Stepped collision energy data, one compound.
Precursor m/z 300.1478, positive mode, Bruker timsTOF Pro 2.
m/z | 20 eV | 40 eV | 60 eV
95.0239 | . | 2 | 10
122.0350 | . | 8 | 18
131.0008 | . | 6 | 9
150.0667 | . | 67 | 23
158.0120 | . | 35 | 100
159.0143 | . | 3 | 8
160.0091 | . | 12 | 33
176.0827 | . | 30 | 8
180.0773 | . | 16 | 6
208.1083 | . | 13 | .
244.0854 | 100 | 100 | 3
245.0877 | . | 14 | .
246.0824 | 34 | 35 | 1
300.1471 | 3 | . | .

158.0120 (C5H5ClN3O+) becomes the base peak at high energy, while 244.0854 (C10H15ClN3O2+) holds that role at low energy.
Q: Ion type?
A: [M+H]+
Q: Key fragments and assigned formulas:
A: 244.0854 C10H15ClN3O2+; 208.1083 C10H14N3O2+; 180.0773 C8H10N3O2+; 176.0827 C9H10N3O+; 158.0120 C5H5ClN3O+; 150.0667 C7H8N3O+; 122.0350 C5H4N3O+
Q: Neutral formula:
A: C14H22ClN3O2
Q: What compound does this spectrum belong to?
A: 2-tert-butyl-4-chloro-5-(4-methoxypiperidin-1-yl)-2,3-dihydropyridazin-3-one
Q: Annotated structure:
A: O=c1c(Cl)c(N2CCC(OC)CC2)cnn1C(C)(C)C
